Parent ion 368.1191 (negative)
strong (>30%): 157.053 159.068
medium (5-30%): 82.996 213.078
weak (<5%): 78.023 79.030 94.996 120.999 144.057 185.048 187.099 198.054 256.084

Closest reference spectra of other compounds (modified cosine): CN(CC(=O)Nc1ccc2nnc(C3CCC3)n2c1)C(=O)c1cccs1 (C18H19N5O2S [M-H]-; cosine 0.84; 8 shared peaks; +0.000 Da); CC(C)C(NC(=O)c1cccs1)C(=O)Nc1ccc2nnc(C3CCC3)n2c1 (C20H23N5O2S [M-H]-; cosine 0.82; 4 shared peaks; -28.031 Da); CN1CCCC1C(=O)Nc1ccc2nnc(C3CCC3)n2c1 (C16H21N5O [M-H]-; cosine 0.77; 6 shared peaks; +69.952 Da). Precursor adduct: [M-H]-. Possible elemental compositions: C18H19N5O2S (+1.2 ppm), C16H24N3O3PS (-3.3 ppm), C17H24ClN3O2S (-3.8 ppm), C11H19F3N7O2P (-7.1 ppm), C15H29ClNO3PS (-8.3 ppm); 94 CHNOPSFCl formulas within 10 ppm. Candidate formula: C18H19N5O2S. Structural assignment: CC(NC(=O)c1cccs1)C(=O)Nc1ccc2nnc(C3CCC3)n2c1. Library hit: N-{3-cyclobutyl-[1,2,4]triazolo[4,3-a]pyridin-6-yl}-2-[(thiophen-2-yl)formamido]propanamide. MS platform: Bruker timsTOF Pro 2. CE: 60 eV. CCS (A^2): 196.7.
